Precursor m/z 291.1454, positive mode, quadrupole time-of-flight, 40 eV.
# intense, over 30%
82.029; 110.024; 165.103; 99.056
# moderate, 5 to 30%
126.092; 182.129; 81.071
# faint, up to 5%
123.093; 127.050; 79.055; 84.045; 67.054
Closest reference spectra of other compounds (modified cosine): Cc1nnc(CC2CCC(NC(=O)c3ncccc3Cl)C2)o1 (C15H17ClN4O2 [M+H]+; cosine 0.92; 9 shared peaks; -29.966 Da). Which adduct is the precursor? [M+H]+. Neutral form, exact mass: 290.1379. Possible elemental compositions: C14H18N4O3 (+0.8 ppm), C14H26O2S2 (+2.4 ppm), C8H19N8O2P (+4.4 ppm), C12H15FN8 (-7.7 ppm); 18 CHNOPSFCl formulas within 10 ppm. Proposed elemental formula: C14H18N4O3. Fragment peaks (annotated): 165.103 C9H13N2O+, 110.024 C5H4NO2+, 82.029 C4H4NO+. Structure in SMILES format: Cc1nnc(CC2CCC(NC(=O)c3conc3C)C2)o1.
